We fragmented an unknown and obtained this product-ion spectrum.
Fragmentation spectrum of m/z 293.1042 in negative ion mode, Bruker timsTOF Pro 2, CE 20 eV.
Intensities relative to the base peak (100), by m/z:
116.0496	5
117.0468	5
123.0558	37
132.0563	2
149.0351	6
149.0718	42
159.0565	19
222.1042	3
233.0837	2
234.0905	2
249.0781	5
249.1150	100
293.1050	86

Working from [M-H]-: M = 293.1042 + 1.0073 = 294.1115 Da.
The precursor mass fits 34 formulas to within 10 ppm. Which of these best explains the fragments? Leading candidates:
C16H14N4O2 -0.7 ppm, 100%
C8H18N6O4S +1.5 ppm, 92%
C13H15FN4O3 -4.6 ppm, 100%
C14H19N2O3P -6.3 ppm, 98%
C15H19ClN2O2 -6.9 ppm, 98%
Coverage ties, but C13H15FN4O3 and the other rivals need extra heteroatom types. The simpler C16H14N4O2 is right (-0.7 ppm; RDBE 12).
Working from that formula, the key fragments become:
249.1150 C15H13N4-, loss of CO2
159.0565 C9H7N2O-, loss of C7H6N2O
149.0718 C8H9N2O-, loss of C8H4N2O
149.0351 C7H5N2O2-, loss of C9H8N2
123.0558 C6H7N2O-, loss of C10H6N2O
Which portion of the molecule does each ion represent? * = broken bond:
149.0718 *N1CCOc2nc(C)ccc21
Pretty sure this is Cc1ccc2c(n1)OCCN2C(=O)c1cccc2cn[nH]c12 - formula checks out as C16H14N4O2.
